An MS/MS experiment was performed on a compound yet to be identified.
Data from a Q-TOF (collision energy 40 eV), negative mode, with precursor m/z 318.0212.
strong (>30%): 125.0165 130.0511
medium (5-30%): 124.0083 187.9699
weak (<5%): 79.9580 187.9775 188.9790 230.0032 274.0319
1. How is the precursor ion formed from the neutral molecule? [M-H]-
2. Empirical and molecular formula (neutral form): C12H14ClNO5S
3. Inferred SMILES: O=C(O)C1COCCN1S(=O)(=O)Cc1ccccc1Cl
